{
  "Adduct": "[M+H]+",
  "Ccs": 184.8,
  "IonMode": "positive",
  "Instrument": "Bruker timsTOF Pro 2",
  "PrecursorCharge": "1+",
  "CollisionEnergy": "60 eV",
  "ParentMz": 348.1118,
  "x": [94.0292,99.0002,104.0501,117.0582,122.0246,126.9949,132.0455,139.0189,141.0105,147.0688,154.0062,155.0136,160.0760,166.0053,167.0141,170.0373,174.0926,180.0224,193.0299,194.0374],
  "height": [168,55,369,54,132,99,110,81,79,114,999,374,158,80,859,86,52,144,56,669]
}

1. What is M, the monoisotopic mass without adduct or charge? 347.1037
2. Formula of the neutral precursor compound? C17H18ClN3O3
3. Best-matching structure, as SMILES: COc1ccc(Cl)cc1N1CCC(NC(=O)c2cc[nH]c(=O)c2)C1
